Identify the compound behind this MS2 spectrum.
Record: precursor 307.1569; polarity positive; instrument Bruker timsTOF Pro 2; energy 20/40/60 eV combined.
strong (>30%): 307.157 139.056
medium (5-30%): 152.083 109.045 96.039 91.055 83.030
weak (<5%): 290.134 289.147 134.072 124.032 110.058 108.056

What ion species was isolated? [M+H]+. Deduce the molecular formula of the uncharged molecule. C15H19FN4O2. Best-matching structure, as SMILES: COc1ccc(F)c(CNCC2CCC(c3ncn[nH]3)O2)c1.
